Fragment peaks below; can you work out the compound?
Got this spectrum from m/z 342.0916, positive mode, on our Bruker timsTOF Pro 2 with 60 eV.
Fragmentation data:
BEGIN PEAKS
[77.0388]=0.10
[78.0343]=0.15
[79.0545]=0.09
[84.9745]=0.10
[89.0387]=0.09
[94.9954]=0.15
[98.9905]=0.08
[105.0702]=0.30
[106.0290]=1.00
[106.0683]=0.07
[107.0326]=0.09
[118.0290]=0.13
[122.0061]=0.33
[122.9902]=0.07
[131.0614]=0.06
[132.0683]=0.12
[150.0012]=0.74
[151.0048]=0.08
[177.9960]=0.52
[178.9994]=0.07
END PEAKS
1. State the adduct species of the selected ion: [M+H]+
2. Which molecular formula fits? C17H15N3O3S
3. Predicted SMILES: CNC(=O)c1ccc(C)c(NC(=O)c2csc(-c3ccoc3)n2)c1
4. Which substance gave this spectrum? 2-(furan-3-yl)-N-[2-methyl-5-(methylcarbamoyl)phenyl]-1,3-thiazole-4-carboxamide
